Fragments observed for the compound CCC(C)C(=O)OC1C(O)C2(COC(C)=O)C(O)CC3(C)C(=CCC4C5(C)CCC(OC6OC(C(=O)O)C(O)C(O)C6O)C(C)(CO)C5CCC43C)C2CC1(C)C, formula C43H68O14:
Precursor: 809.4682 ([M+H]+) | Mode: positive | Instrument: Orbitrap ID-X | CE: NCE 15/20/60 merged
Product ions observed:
Dominant [30-100%] at m/z 119.0853 / 205.1586 / 211.1481 / 229.1588 / 377.2840 / 417.3156 / 435.3262 / 611.3574.
